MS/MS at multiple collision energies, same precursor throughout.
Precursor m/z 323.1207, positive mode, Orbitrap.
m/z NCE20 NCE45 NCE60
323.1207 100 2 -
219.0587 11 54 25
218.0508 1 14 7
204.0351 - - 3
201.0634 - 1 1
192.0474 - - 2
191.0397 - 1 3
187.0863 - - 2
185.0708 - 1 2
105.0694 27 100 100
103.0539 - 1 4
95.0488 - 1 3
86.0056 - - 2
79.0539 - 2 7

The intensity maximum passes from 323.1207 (C19H19N2OS+) at low energy to 105.0694 (C8H9+) at high energy.
{"adduct": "[M+H]+", "fragments": "219.0587 C11H11N2OS+, 218.0508 C11H10N2OS+, 105.0694 C8H9+", "formula": "C19H18N2OS", "smiles": "COc1ccc(-c2ccc(SCc3ccccc3C)nn2)cc1"}
